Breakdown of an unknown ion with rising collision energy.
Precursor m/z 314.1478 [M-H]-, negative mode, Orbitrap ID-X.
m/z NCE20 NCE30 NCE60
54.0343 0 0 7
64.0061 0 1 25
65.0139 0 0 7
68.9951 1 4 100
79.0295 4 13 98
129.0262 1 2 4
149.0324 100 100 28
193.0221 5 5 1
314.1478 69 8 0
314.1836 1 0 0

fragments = 79.0295 C4H3N2-; 68.9951 CF3-
formula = C15H20F3N3O
smiles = CC(NC(=O)c1cc(C(F)(F)F)nn1C)C1CC2CCC1C2
